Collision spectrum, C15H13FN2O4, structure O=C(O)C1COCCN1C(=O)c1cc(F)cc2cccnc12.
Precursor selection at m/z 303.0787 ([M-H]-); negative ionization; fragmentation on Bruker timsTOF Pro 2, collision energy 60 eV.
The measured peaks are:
126.0346:999 146.0408:428 181.0770:48
